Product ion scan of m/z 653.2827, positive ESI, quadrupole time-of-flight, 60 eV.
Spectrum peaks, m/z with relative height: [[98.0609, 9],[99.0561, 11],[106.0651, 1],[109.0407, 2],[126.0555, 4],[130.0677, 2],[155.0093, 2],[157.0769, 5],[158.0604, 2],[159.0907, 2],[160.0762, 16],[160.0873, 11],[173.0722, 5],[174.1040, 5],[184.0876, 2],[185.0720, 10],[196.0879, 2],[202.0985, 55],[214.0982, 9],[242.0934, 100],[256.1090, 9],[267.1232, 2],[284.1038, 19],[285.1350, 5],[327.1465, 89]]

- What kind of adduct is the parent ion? [2M+H]+
- So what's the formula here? C17H18N4O3
- Annotated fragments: 327.1465 C17H19N4O3+; 284.1038 C15H14N3O3+; 256.1090 C14H14N3O2+; 242.0934 C13H12N3O2+; 202.0985 C11H12N3O+; 185.0720 C11H9N2O+; 160.0873 C9H10N3+; 160.0762 C10H10NO+
- Please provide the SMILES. CN1CC(c2nc(C3CC(=O)N(c4ccccc4)C3)no2)CC1=O
